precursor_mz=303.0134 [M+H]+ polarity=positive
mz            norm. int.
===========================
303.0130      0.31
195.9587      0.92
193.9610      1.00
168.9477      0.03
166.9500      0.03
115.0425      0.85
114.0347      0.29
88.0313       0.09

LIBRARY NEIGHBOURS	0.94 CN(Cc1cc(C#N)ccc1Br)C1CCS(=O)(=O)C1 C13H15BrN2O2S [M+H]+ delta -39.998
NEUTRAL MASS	302.0055
FORMULA	C14H11BrN2O
PRECURSOR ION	C14H12BrN2O+
GROUPS	nitrile, benzene ring, pyridine, aryl bromide
SMILES	Cc1ccn(Cc2ccc(C#N)cc2Br)c(=O)c1
INSTRUMENT	Bruker timsTOF Pro 2
COLLISION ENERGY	20/40/60 eV combined
CCS	161.5
